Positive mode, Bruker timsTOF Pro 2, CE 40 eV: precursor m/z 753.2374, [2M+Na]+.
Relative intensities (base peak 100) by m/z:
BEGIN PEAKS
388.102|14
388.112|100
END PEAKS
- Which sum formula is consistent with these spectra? C17H23N3O2S2
